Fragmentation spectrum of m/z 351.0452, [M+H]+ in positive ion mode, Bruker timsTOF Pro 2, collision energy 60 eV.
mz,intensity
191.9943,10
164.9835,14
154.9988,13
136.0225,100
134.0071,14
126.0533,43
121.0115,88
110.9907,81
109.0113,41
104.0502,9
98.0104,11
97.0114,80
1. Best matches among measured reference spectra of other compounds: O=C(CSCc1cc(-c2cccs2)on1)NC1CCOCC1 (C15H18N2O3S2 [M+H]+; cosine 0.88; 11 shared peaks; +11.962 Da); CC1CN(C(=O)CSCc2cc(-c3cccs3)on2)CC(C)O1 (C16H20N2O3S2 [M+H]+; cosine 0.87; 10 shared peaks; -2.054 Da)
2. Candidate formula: C13H13F3N2O2S2
3. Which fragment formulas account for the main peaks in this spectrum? 126.0533 C4H7F3N+, 104.0502 C4H7FNO+
4. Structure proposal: CN(CC(F)(F)F)C(=O)CSCc1cc(-c2cccs2)on1
